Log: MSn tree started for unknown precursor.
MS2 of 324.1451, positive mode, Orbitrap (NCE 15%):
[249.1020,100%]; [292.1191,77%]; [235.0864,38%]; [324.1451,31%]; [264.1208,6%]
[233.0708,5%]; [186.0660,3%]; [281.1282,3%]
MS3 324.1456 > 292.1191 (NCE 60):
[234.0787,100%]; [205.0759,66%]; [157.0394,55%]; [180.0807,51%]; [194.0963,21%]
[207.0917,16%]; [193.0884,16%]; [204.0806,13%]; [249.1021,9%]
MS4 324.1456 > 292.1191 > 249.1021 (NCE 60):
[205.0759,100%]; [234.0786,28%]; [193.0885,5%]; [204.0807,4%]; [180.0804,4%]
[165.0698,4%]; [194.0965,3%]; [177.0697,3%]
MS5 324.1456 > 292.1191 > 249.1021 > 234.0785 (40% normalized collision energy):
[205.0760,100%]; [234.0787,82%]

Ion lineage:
C17H18N5O2+ -(CH4O)-> C16H14N5O+
Adduct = [M+H]+
Formula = C17H17N5O2
Name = 2-methoxy-N-[3-(1-methyl-1H-1,2,3,4-tetrazol-5-yl)phenyl]-2-phenylacetamide
Smiles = COC(C(=O)Nc1cccc(-c2nnnn2C)c1)c1ccccc1
